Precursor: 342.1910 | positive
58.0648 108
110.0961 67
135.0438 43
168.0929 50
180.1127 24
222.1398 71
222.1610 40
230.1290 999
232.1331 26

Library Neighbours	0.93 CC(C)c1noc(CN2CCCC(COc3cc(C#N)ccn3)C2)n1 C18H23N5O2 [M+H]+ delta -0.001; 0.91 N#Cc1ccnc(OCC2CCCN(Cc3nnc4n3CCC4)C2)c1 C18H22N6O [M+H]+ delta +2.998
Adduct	[M+H]+
Candidate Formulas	C12H28ClN5O4 (+2.2 ppm), C15H27ClF3N3 (-2.5 ppm), C14H28FNO7 (-3.7 ppm), C18H23N5O2 (-4.3 ppm); 16 CHNOPSFCl formulas within 5 ppm
Formula	C18H23N5O2
Fragments	58.0648 C3H8N+
Rdbe	10
Groups	amide, methoxy, benzene ring, pyrrolidine
Smiles	CCc1ccc(C(=O)NCc2nc(OC)nc(N3CCCC3)n2)cc1
Instrument	Orbitrap ID-X
Collision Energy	NCE 30
